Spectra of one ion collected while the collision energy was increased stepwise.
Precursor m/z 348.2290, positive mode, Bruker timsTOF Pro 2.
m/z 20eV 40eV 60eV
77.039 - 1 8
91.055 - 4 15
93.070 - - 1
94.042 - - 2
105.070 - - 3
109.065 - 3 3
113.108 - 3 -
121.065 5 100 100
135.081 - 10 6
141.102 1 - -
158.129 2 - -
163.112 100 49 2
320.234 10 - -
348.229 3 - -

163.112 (C11H15O+) rules the low-energy spectrum, and 121.065 (C8H9O+) rules the high-energy one.
Which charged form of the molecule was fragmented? [M+H]+
Peak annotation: 320.234 C18H30N3O2+; 163.112 C11H15O+; 121.065 C8H9O+; 91.055 C7H7+
Elemental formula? C19H29N3O3
What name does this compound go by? 2-(2-ethyl-3-oxopiperazin-1-yl)-N-[1-(4-methoxyphenyl)-2-methylpropyl]acetamide
Canonical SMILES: CCC1C(=O)NCCN1CC(=O)NC(c1ccc(OC)cc1)C(C)C
